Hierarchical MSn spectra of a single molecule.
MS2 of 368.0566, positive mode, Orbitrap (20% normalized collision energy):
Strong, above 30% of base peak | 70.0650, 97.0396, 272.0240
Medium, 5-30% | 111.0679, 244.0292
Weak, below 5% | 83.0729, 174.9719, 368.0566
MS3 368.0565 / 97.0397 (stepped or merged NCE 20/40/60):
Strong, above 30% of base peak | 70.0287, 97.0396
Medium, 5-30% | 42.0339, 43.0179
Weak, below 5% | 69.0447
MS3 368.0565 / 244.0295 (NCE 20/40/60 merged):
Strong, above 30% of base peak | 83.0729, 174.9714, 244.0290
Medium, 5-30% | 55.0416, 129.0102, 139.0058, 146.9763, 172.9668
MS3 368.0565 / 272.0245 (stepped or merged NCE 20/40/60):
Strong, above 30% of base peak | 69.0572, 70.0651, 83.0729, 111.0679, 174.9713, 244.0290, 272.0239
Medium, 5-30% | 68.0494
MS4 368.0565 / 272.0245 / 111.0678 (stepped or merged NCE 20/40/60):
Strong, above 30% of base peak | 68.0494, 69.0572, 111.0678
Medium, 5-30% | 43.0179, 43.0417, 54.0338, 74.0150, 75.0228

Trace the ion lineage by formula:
C16H16Cl2N3O3+, minus C12H11Cl2NO2 gives C4H5N2O+
C16H16Cl2N3O3+, minus C5H4N2O2 gives C11H12Cl2NO+
C16H16Cl2N3O3+, minus C4H4N2O gives C12H12Cl2NO2+, minus C6H3Cl2O gives C6H9NO+
1. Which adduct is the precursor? [M+H]+
2. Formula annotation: C16H15Cl2N3O3
3. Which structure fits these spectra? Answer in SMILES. O=C(COc1ccc(Cl)cc1Cl)N1CCC(Oc2ccncn2)C1
